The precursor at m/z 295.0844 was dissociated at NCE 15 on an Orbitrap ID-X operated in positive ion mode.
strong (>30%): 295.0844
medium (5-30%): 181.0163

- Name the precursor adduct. [M+H]+
- Which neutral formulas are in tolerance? C14H15ClN2O3 (0.0 ppm), C6H17Cl2FN6O2 (-1.0 ppm), C12H19FO3S2 (+3.9 ppm); 24 CHNOPSFCl formulas within 5 ppm
- Formula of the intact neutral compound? C14H15ClN2O3
- Total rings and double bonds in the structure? 8
- What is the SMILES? O=c1c2ccc(Cl)cc2ncn1CC1(O)CCCOC1
- State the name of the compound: 7-chloro-3-[(3-hydroxyoxan-3-yl)methyl]-3,4-dihydroquinazolin-4-one
